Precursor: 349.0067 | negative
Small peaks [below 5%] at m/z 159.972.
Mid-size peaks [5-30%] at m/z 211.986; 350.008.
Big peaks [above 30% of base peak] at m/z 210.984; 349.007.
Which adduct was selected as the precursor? [M-H]-. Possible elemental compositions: C15H9Cl2FN4O (+0.7 ppm), C8H17Cl2N4O3PS (+1.1 ppm), C8H3ClF4N10 (-7.7 ppm), C13H10F3O6P (-7.8 ppm), C9H16Cl2N2O6S (+9.6 ppm); 143 CHNOPSFCl formulas within 10 ppm. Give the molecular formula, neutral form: C15H9Cl2FN4O. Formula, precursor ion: C15H8Cl2FN4O-. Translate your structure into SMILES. O=C(Nc1ccc(F)nc1)c1ccn(-c2ccc(Cl)c(Cl)c2)n1. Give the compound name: 1-(3,4-dichlorophenyl)-N-(6-fluoropyridin-3-yl)-1H-pyrazole-3-carboxamide. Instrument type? Bruker timsTOF Pro 2. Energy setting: 20 eV. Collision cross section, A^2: 192.8.
